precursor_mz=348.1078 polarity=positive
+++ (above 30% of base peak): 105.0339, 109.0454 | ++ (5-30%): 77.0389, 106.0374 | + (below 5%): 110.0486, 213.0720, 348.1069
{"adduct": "[M+H]+", "neutral_mass": "347.0991", "formula": "C18H18FNO3S", "fragments": "109.0454 C7H6F+; 105.0339 C7H5O+; 77.0389 C6H5+", "smiles": "O=C(c1ccccc1)N(Cc1ccccc1F)C1CCS(=O)(=O)C1", "instrument": "Bruker timsTOF Pro 2", "collision_energy": "20 eV"}
